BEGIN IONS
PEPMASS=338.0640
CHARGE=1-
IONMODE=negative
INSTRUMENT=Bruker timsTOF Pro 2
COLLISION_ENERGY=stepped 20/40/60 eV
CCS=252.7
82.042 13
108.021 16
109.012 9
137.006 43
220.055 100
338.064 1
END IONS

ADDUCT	[M-H]-
FRAGMENTS	220.055 C10H10N3OS-, 137.006 C7H5OS-, 109.012 C6H5S-, 108.021 C4H2N3O-, 82.042 C3H4N3-
FORMULA	C14H17N3O3S2
RDBE	8
SMILES	Cc1ccc(CC(=O)Nc2ccnn2C2CCS(=O)(=O)C2)s1
